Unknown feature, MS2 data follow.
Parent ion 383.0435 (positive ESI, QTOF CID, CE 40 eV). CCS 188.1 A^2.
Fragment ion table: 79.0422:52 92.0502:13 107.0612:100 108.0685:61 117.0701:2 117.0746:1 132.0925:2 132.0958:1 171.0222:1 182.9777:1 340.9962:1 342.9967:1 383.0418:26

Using [M+H]+, the arithmetic 383.0435 - 1.0073 gives 382.0362 Da for M.
Elemental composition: C16H19BrN2O2S, +3.0 ppm, RDBE 8.
Given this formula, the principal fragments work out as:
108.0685 C6H8N2+, loss of C10H12BrO2S
107.0612 C6H7N2+, loss of C10H13BrO2S
92.0502 C6H6N+, loss of C10H14BrNO2S
79.0422 C5H5N+, loss of C11H15BrNO2S
Fragment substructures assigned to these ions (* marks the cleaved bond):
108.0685 *NCc1cccnc1
107.0612 *NCc1cccnc1
92.0502 *Cc1cccnc1
79.0422 *c1cccnc1
The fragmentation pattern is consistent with Cc1cc(S(=O)(=O)NCc2cccnc2)c(C(C)C)cc1Br, formula C16H19BrN2O2S.
